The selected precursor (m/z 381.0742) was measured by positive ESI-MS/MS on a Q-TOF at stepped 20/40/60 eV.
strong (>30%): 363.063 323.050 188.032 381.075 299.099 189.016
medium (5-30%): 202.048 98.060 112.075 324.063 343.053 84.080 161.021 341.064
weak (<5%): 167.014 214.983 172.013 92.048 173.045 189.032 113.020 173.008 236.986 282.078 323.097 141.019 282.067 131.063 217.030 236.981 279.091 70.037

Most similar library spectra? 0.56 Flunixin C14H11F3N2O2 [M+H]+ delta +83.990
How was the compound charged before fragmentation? [M+H]+
Provide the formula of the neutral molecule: C14H15F3N2O5S
What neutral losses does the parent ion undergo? H2O (water) to 363.063
Total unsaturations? 7
Substructures: carboxylic acid, lactam, sulfonamide, benzene ring, trifluoromethyl
Resolved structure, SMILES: CC1(CNS(=O)(=O)c2ccc(C(=O)O)c(C(F)(F)F)c2)CCC(=O)N1
